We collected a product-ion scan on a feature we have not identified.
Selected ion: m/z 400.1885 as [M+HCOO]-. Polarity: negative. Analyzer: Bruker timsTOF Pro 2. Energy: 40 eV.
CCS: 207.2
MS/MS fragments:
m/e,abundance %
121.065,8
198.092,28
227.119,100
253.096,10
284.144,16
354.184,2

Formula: C20H25N3O3. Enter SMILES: Cc1cccc(Oc2cc(CNC(=O)N3CCC(C)(O)C3)ccn2)c1C. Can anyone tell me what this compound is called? N-{[2-(2,3-dimethylphenoxy)pyridin-4-yl]methyl}-3-hydroxy-3-methylpyrrolidine-1-carboxamide.
